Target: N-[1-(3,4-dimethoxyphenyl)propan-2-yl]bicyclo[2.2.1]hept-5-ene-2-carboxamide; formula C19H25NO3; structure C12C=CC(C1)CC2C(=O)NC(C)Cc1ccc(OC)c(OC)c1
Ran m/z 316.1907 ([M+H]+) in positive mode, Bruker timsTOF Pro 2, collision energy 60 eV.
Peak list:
medium [5–30 %]: 136.052,147.081,149.060,164.083
large [> 30 %]: 91.055,107.050,121.065,151.076
CCS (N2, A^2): 174.9
